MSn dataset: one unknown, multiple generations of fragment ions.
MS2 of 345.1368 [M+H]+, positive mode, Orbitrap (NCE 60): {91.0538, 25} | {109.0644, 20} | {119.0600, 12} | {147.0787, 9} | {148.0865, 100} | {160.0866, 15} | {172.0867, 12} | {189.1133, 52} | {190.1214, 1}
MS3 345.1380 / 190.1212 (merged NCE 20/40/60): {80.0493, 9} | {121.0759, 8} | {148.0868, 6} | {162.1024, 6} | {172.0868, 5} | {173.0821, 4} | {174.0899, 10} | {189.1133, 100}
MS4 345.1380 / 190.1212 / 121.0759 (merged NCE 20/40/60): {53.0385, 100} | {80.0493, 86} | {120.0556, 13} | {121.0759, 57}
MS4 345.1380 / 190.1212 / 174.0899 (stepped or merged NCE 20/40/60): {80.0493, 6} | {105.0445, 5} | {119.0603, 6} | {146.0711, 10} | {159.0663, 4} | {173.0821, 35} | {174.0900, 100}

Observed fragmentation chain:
C17H21N4O2S+, minus C7H7O2S gives C10H14N4+, minus CH4 gives C9H10N4+
FORMULA	C17H20N4O2S
SMILES	Cc1cccc(S(=O)(=O)NCCCc2cnc3cc(C)nn3c2)c1
